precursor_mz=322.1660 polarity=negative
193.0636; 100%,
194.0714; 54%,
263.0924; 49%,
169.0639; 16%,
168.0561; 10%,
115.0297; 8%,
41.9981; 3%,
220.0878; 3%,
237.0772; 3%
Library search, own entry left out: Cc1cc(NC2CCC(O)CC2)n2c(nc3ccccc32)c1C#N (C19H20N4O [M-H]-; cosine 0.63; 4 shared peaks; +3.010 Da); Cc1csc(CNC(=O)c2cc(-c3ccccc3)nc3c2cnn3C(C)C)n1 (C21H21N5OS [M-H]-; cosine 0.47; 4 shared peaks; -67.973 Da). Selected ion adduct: [M-H]-. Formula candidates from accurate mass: C12H26ClN5O3 (+2.7 ppm), C14H26FNO6 (-3.5 ppm), C18H21N5O (-4.1 ppm), C10H22FN7O4 (+4.8 ppm); 12 CHNOPSFCl formulas within 5 ppm. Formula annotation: C18H21N5O. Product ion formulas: 263.0924 C15H11N4O-; 194.0714 C12H8N3-; 193.0636 C12H7N3-; 169.0639 C10H7N3-; 168.0561 C10H6N3-. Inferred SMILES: CC(CN(C)C)NC(=O)c1cccc2[nH]c(-c3ccncc3)nc12. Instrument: Orbitrap ID-X. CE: NCE 60.
